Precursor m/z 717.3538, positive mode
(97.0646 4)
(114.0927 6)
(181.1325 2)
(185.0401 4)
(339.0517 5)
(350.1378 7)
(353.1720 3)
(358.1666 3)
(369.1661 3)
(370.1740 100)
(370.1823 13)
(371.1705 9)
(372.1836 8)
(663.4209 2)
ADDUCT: [2M+Na]+
FORMULA: C16H24F3N3O2
FRAGMENTS: 114.0927 C6H12NO+; 97.0646 C6H9O+
SMILES: Cc1oc(C(C)C)nc1C(=O)NCC1CCCN(CC(F)(F)F)C1
NAME: 5-methyl-2-(propan-2-yl)-N-{[1-(2,2,2-trifluoroethyl)piperidin-3-yl]methyl}-1,3-oxazole-4-carboxamide
INSTRUMENT: Bruker timsTOF Pro 2
COLLISION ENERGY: 60 eV
CCS: 264.4
